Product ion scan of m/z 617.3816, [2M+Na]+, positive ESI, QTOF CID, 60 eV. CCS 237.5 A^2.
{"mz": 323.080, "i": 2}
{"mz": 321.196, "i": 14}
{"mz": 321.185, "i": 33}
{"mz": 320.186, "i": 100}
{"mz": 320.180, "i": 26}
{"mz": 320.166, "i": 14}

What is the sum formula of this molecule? C17H23N5
double_bond_equivalents: 9
